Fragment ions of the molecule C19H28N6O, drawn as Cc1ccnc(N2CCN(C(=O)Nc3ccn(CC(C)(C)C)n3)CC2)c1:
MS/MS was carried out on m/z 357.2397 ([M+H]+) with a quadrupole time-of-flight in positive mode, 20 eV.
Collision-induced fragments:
167.117 6
173.129 9
178.134 100 C10H16N3+
180.114 59 C9H14N3O+
185.128 5
185.134 5
357.234 7
